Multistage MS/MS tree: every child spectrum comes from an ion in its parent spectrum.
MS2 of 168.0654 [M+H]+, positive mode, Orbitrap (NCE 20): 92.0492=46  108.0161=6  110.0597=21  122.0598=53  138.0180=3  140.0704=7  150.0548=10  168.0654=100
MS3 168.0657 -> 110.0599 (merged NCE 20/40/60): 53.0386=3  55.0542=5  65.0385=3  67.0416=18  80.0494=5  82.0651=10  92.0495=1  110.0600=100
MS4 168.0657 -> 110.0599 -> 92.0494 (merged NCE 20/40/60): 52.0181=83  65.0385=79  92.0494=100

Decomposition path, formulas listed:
C8H10NO3+ -(C2H2O2)-> C6H8NO+ -(H2O)-> C6H6N+
1. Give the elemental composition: C8H9NO3
2. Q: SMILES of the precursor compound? COc1cc(C)cnc1C(=O)O
